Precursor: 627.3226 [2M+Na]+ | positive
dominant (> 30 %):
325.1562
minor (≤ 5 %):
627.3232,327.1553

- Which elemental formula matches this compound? C14H26N2O3S
- MS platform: Bruker timsTOF Pro 2
- Energy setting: 20 eV
- CCS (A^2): 248.3
